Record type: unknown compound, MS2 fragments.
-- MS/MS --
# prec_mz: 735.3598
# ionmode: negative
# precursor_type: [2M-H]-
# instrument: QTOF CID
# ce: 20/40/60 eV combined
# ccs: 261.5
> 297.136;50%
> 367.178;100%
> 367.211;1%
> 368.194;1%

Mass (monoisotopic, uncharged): 368.1848
What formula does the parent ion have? C40H47N8O6-
Major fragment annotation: 367.178 C20H23N4O3-; 297.136 C16H17N4O2-
Give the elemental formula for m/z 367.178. C20H23N4O3-
Give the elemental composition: C20H24N4O3
What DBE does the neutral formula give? 11
What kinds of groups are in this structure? amide; phenol; aniline nitrogen; benzene ring; pyridine; piperazine
Connectivity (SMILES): CC(C)C(=O)Nc1cc(C(=O)N2CCN(c3cccc(O)c3)CC2)ccn1
